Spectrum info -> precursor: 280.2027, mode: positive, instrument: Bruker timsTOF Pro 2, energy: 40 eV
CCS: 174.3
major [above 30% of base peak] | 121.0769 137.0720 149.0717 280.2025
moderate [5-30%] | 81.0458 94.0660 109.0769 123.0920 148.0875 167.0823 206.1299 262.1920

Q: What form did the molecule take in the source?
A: [M+H]+
Q: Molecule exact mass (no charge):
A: 279.1947
Q: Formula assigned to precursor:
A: C15H26N3O2+
Q: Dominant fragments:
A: 206.1299 C11H16N3O+; 149.0717 C8H9N2O+; 148.0875 C8H10N3+; 137.0720 C7H9N2O+; 123.0920 C7H11N2+; 121.0769 C7H9N2+; 109.0769 C6H9N2+; 81.0458 C4H5N2+
Q: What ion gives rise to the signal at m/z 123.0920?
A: C7H11N2+
Q: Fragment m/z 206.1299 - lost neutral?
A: C4H10O
Q: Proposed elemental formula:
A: C15H25N3O2
Q: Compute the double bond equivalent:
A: 5
Q: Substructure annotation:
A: amide, alcohol, imidazole
Q: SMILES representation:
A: CC(C)(C)C(CO)CNC(=O)C1CCc2cncn2C1
